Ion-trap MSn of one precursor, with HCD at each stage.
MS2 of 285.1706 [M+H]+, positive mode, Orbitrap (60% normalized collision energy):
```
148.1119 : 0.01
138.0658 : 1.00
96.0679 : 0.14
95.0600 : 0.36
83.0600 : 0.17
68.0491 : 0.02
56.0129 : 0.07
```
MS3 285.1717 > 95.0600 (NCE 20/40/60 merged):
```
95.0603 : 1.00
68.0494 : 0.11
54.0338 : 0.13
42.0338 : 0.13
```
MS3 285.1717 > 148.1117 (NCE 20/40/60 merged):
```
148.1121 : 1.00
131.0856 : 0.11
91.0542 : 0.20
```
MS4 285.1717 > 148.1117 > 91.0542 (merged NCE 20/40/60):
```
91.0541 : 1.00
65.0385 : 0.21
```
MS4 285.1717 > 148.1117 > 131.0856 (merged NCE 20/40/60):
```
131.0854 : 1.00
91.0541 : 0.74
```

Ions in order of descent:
C16H21N4O+ -(C11H14N2O)-> C5H7N2+
C16H21N4O+ -(C6H7N3O)-> C10H14N+ -(C3H7N)-> C7H7+
C16H21N4O+ -(C6H7N3O)-> C10H14N+ -(H3N)-> C10H11+
FORMULA	C16H20N4O
SMILES	Cn1cncc1CNC(=O)N1CCC(c2ccccc2)C1
